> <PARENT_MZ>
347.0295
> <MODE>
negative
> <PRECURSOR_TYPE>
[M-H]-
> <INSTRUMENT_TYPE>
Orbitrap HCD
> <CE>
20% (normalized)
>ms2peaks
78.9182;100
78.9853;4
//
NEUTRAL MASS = 348.0361
FRAGMENTS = 78.9182 Br-
DIAGNOSTIC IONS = 78.9182 = bromide
FORMULA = C17H17BrO3
SMILES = CC(C)c1ccc(OC(C(=O)O)c2ccccc2)c(Br)c1
